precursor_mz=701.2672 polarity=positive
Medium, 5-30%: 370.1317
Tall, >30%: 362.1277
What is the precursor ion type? [2M+Na]+. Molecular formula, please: C19H18FN3O2. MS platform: Bruker timsTOF Pro 2. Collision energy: stepped 20/40/60 eV. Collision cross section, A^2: 275.1.
